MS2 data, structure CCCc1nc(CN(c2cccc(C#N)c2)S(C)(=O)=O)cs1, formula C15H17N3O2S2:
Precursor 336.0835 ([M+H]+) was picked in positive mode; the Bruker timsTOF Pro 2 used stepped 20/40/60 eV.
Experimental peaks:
- strong [> 30 %]: 140.0533 [C7H10NS+]
- medium [5–30 %]: 70.9950	142.0494	336.0843 [C15H18N3O2S2+]
- weak [≤ 5 %]: 125.0299 [C6H7NS+]	257.0984 [C14H15N3S+]
Ion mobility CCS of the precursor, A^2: 177.0
